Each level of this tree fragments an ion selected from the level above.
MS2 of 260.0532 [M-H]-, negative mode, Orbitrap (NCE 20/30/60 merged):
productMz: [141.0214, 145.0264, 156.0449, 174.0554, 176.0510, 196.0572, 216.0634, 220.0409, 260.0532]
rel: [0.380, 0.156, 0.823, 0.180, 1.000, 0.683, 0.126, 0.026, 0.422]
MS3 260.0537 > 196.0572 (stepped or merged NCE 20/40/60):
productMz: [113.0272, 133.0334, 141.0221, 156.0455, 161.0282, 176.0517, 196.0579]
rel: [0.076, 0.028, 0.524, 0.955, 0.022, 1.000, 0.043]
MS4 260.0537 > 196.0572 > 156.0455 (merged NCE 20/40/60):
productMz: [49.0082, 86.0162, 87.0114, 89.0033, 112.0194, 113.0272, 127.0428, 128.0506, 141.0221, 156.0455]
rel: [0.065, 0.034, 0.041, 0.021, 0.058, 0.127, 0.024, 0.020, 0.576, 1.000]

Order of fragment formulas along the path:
C11H9F3NO3- -(CHFO2)-> C10H8F2NO- -(F2H2)-> C10H6NO-
FORMULA: C11H10F3NO3
SMILES: CN(CC(=O)O)C(=O)c1cccc(C(F)(F)F)c1
